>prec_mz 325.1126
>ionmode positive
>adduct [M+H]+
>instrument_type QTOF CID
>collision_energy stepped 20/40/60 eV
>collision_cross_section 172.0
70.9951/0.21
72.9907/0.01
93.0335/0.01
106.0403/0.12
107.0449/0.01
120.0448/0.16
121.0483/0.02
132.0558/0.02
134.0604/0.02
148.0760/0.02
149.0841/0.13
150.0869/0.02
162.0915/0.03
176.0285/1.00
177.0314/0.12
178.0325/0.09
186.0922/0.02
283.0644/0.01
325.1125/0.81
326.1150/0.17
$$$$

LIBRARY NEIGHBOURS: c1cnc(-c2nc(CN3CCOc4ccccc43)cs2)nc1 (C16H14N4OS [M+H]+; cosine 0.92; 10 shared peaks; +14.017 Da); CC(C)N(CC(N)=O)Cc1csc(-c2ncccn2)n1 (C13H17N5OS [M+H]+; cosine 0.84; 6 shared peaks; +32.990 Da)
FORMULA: C17H16N4OS
PRECURSOR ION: C17H17N4OS+
GROUPS: aniline nitrogen; benzene ring; thiazole; pyrimidine
SMILES: CC1CN(Cc2csc(-c3ncccn3)n2)c2ccccc2O1
NAME: 2-methyl-4-{[2-(pyrimidin-2-yl)-1,3-thiazol-4-yl]methyl}-3,4-dihydro-2H-1,4-benzoxazine
